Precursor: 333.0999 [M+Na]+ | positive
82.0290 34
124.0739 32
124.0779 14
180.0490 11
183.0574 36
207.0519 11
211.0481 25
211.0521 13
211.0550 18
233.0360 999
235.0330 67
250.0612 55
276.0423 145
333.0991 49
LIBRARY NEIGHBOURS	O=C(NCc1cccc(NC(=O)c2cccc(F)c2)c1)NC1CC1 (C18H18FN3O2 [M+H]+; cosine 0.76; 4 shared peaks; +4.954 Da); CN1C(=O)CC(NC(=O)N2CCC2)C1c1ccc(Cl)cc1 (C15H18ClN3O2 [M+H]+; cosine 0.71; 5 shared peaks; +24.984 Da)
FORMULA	C13H18N4O3S
FRAGMENTS	276.0423 C10H11N3NaO3S+; 250.0612 C9H13N3NaO2S+; 233.0360 C9H10N2NaO2S+
SMILES	C(Sc1nc(O)cc(CCC)n1)C(=O)NC(=O)NCC=C
INSTRUMENT	Bruker timsTOF Pro 2
COLLISION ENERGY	20/40/60 eV combined
CCS	181.9
